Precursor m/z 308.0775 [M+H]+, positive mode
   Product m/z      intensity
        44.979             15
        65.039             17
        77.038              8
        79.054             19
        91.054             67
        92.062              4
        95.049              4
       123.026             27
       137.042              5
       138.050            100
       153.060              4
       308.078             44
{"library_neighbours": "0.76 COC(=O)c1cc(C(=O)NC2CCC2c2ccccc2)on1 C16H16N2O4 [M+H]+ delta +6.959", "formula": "C15H17NO2S2", "precursor_ion": "C15H18NO2S2+", "smiles": "Cc1ccc(S(C)=NS(=O)(=O)c2ccc(C)cc2)cc1", "instrument": "Orbitrap ID-X, MSn scans merged into one pseudo-MS2", "collision_energy": "NCE 20/30/40/60 merged"}
